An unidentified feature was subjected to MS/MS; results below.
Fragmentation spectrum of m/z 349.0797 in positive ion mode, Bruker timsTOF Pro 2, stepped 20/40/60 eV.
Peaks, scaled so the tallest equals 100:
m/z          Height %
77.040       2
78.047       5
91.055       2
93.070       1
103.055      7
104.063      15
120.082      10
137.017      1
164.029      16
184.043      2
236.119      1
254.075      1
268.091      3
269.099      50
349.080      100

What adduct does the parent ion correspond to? [M+H]+. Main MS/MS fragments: 269.099 C15H15N3S+, 164.029 C7H6N3S+, 104.063 C8H8+. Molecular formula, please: C15H16N4O2S2. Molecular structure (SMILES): CN(Cc1cccc(CS(N)(=O)=O)c1)c1ncnc2ccsc12.
